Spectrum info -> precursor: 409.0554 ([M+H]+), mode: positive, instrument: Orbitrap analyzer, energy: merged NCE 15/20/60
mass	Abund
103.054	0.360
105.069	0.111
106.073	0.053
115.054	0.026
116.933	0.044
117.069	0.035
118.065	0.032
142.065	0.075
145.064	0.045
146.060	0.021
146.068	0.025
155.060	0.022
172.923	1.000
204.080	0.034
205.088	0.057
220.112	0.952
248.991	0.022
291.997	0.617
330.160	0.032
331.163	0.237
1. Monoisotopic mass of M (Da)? 408.0473
2. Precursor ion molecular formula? C21H18BrN2O2+
3. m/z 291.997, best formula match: C13H11BrNO2+
4. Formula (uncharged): C21H17BrN2O2
5. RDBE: 14
6. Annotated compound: 5-bromo-N-[2-(1H-indol-3-yl)-2-phenylethyl]furan-2-carboxamide
7. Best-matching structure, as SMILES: O=C(NCC(c1ccccc1)c1c[nH]c2ccccc12)c1ccc(Br)o1
